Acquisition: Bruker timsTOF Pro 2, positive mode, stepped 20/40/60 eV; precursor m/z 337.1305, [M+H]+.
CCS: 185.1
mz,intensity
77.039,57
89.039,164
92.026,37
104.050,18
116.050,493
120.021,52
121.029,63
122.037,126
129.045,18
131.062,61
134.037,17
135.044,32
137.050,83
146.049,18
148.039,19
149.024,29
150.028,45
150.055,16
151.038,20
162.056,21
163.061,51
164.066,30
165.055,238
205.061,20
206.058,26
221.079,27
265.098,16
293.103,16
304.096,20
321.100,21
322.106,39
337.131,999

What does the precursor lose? CH3 (a methyl radical) to 322.106
Which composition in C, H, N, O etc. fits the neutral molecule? C18H16N4O3
Structure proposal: COc1cccc(-c2nnc(NCc3cccc(C#N)c3)o2)c1OC
